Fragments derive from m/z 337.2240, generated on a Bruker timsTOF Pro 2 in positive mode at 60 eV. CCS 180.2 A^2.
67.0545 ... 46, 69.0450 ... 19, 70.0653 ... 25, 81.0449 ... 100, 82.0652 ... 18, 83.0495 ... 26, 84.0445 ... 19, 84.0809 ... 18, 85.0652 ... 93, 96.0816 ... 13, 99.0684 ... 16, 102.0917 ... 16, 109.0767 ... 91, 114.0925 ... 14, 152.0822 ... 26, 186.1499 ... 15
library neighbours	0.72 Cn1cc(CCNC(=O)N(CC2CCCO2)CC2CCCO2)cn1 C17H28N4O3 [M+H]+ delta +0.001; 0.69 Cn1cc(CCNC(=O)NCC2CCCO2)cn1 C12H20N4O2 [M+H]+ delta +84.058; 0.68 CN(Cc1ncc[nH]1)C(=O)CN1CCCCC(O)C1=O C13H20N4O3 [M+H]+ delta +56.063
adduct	[M+H]+
candidate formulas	C17H28N4O3 (+1.7 ppm), C15H33N2O4P (-3.2 ppm), C14H32N4O3S (-8.3 ppm); 19 CHNOPSFCl formulas within 10 ppm
formula	C17H28N4O3
fragments	152.0822 C7H10N3O+, 109.0767 C6H9N2+, 85.0652 C5H9O+, 84.0445 C4H6NO+, 83.0495 C5H7O+, 81.0449 C4H5N2+, 70.0653 C4H8N+, 67.0545 C5H7+
name	1,1-bis[(oxolan-2-yl)methyl]-3-[1-(1H-pyrazol-1-yl)propan-2-yl]urea
smiles	CC(Cn1cccn1)NC(=O)N(CC1CCCO1)CC1CCCO1
